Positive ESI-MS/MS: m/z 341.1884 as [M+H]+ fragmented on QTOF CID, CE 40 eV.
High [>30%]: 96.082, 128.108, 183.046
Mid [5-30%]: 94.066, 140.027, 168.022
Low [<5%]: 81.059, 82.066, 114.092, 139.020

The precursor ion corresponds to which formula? C17H26FN2O4+
What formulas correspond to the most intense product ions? 183.046 C9H8FO3+; 140.027 C7H5FO2+; 139.020 C7H4FO2+; 128.108 C7H14NO+; 96.082 C6H10N+; 82.066 C5H8N+; 81.059 C5H7N+
How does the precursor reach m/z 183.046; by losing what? C8H18N2O
Proposed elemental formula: C17H25FN2O4
functional_groups: amide, methoxy, tertiary amine, benzene ring, pyrrolidine, aryl fluoride
Molecular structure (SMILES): COc1ccc(F)c(C(=O)N(C)CC2CC(OC)CN2C)c1OC
Exam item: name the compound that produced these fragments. 6-fluoro-2,3-dimethoxy-N-{[(2S,4S)-4-methoxy-1-methylpyrrolidin-2-yl]methyl}-N-methylbenzamide
